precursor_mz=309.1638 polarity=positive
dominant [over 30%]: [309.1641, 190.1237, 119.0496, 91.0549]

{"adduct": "[M+H]+", "neutral_mass": "308.1558", "candidate_formulas": "C16H24N2O2S (+2.2 ppm), C18H25ClO2 (+7.2 ppm), C11H22F2N6S (-9.6 ppm); 27 CHNOPSFCl formulas within 10 ppm", "formula": "C16H24N2O2S", "precursor_ion": "C16H25N2O2S+", "rdbe": "6", "smiles": "Cc1ccc(C(=O)NCC(C)(C)N2CCS(=O)CC2)cc1", "name": "4-methyl-N-[2-methyl-2-(1-oxo-1lambda4-thiomorpholin-4-yl)propyl]benzamide", "instrument": "Bruker timsTOF Pro 2", "collision_energy": "20/40/60 eV combined", "ccs": "174.1"}
